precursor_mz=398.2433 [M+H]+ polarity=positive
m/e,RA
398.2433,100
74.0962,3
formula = C23H31N3O3
smiles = O=C(Cn1c(C2CCCCC2)nc2ccccc21)N1CCOC2(CCOCC2)C1
instrument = Orbitrap ID-X
collision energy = NCE 20
